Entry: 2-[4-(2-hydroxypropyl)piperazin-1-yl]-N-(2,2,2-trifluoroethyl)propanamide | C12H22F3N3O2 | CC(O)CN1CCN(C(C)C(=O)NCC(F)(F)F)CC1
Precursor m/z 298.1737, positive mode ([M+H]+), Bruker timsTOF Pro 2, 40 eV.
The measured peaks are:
strong (>30%): 171.1500 142.1110 112.1006
medium (5-30%): 153.1397 126.1162 114.0924 111.0926 99.0929 97.0772 84.0821
weak (<5%): 156.1264 127.1235
